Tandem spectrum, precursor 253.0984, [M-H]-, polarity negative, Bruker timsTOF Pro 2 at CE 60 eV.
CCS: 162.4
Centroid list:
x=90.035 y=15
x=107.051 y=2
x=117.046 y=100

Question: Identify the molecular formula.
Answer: C15H14N2O2
Question: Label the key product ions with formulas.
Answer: 117.046 C7H5N2-; 90.035 C6H4N-
Question: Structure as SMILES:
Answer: Cc1oc(C)c(C(=O)Nc2cccc(C#N)c2)c1C
